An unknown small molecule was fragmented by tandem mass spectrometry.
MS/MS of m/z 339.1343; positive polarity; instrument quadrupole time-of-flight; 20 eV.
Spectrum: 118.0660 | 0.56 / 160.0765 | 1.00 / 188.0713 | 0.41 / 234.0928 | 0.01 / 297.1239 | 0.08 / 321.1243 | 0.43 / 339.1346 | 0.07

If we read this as [M+H]+, the neutral should be 339.1343 - 1.0073 = 338.1270 Da.
The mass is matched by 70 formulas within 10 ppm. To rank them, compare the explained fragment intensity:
C12H18N8O2S -0.9 ppm, 100%
C19H18N2O4 +1.1 ppm, 100%
C9H16F2N8O4 +2.3 ppm, 100%
C16H19FN2O5 -2.3 ppm, 100%
C14H19ClN6O2 +3.6 ppm, 100%
Fragment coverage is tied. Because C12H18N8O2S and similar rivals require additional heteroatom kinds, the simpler C19H18N2O4 is chosen (+1.1 ppm; RDBE 12).
Annotated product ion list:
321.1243 C19H17N2O3+, loss of water (H2O)
297.1239 C17H17N2O3+, loss of ketene (C2H2O)
188.0713 C11H10NO2+, loss of C8H9NO2
160.0765 C10H10NO+, loss of C9H9NO3
118.0660 C8H8N+, loss of C11H11NO4
Rough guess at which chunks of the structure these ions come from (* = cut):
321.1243 *C(=O)c1cccc(CNC(=O)C2Cc3ccccc3N2C(C)=O)c1
297.1239 *N1c2ccccc2CC1C(=O)NCc1cccc(C(=O)O)c1
188.0713 *C(=O)C1Cc2ccccc2N1C(C)=O
160.0765 *C1Cc2ccccc2N1C(C)=O
This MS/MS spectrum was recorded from O=C(NCc1cccc(C(=O)O)c1)C1Cc2ccccc2N1C(C)=O, which has the formula C19H18N2O4.
